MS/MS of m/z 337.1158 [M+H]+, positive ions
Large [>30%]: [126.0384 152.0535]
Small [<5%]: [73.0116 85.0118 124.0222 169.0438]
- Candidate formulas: C15H20N4OS2 (+2.0 ppm), C13H22FN2O3PS (+3.7 ppm), C9H14F2N8O4 (-6.2 ppm); 80 CHNOPSFCl formulas within 10 ppm
- What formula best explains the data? C15H20N4OS2
- Identify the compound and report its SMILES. Cc1cnc(C(C)NC(=O)NC(C)c2csc(C3CC3)n2)s1
- Proper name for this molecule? 1-[1-(2-cyclopropyl-1,3-thiazol-4-yl)ethyl]-3-[1-(5-methyl-1,3-thiazol-2-yl)ethyl]urea
- MS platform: Bruker timsTOF Pro 2
- Energy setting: 40 eV
- CCS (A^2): 178.6
